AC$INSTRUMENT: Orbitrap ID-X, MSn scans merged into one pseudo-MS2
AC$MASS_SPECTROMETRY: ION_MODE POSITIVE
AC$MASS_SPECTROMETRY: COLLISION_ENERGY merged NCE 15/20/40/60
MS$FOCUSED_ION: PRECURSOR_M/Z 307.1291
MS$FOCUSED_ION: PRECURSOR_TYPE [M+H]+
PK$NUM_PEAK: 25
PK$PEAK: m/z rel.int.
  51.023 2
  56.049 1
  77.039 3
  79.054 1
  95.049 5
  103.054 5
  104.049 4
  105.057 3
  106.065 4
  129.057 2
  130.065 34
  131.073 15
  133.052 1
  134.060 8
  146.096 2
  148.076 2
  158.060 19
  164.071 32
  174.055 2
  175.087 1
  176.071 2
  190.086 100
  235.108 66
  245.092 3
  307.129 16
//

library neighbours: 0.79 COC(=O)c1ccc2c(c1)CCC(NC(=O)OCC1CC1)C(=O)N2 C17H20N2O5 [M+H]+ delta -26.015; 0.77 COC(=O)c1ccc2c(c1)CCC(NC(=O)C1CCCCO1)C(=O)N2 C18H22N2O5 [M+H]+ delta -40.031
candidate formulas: C7H20ClFN6O4 (-0.1 ppm), C15H18N2O5 (+0.8 ppm), C10H21F3N2O3S (-2.2 ppm), C12H22ClF3O3 (+2.8 ppm), C16H14N6O (-3.5 ppm); 21 CHNOPSFCl formulas within 5 ppm
formula: C15H18N2O5
precursor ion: C15H19N2O5+
rdbe: 8
smiles: COC(=O)c1ccc2c(c1)CCC(NC(=O)C(C)O)C(=O)N2
